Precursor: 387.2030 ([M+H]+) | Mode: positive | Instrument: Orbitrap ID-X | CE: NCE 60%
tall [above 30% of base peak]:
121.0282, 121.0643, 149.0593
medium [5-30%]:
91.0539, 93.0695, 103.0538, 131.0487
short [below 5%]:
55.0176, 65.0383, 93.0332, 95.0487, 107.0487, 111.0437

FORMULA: C20H26N4O4
SMILES: CCOc1ccccc1C(=O)N1CCCC1C(=O)Nc1cnn(CCOC)c1
